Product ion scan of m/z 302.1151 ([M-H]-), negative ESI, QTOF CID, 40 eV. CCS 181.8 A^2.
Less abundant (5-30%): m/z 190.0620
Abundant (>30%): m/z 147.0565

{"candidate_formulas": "C8H23ClN5O3P (-1.1 ppm), C15H17N3O4 (+1.6 ppm), C13H22NO5P (-3.9 ppm), C9H19F2N3O6 (-6.0 ppm); 37 CHNOPSFCl formulas within 10 ppm", "formula": "C15H17N3O4", "smiles": "Cn1c(=O)[nH]c2ccc(C(=O)N3CCCC3CC(=O)O)cc21"}
